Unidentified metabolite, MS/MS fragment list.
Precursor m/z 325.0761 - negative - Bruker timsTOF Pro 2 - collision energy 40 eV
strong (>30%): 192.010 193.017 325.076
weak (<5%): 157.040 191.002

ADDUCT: [M-H]-
NEUTRAL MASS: 326.0822
PRECURSOR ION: C18H14ClN2O2-
FRAGMENTS: 193.017 C9H6ClN2O-; 191.002 C9H4ClN2O-; 157.040 C9H5N2O-
FORMULA: C18H15ClN2O2
RDBE: 12
GROUPS: benzene ring, pyrimidine, aryl chloride
SMILES: O=c1[nH]c(CCc2ccc3c(c2)CCO3)nc2ccc(Cl)cc12
